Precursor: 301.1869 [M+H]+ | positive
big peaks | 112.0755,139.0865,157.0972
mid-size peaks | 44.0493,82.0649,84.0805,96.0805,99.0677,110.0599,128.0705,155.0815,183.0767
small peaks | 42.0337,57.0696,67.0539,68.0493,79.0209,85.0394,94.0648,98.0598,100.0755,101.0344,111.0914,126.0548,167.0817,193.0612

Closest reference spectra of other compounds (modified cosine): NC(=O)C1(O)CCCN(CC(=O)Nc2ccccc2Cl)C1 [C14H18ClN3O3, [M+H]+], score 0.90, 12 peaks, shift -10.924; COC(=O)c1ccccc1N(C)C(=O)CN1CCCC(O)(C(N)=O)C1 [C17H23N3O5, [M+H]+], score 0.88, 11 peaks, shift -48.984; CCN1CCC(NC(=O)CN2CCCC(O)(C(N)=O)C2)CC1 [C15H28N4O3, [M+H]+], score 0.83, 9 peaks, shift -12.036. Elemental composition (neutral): C13H24N4O4. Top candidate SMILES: CCCCNC(=O)NC(=O)CN1CCCC(O)(C(N)=O)C1. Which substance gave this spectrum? 1-{2-[(butylcarbamoyl)amino]-2-oxoethyl}-3-hydroxypiperidine-3-carboxamide. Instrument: Orbitrap ID-X. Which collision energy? 60% (normalized).
